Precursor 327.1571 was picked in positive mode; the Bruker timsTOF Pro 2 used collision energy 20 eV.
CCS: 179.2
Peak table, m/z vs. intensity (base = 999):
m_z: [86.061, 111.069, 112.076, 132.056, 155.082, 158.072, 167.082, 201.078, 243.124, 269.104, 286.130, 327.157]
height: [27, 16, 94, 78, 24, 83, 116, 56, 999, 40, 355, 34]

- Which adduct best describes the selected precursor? [M+H]+
- Molecular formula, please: C16H18N6O2
- Propose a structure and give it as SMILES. Cc1noc(C2COCCN2C2CN(c3cccnc3C#N)C2)n1
- Name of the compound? 3-{3-[3-(3-methyl-1,2,4-oxadiazol-5-yl)morpholin-4-yl]azetidin-1-yl}pyridine-2-carbonitrile
